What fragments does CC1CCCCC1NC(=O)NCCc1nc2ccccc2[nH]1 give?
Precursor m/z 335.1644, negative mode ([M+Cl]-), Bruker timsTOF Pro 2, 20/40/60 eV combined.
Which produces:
[130.054,0.062] [C8H6N2-]
[131.061,0.530] [C8H7N2-]
[160.088,1.000] [C9H10N3-]
[299.188,0.419] [C17H23N4O-]
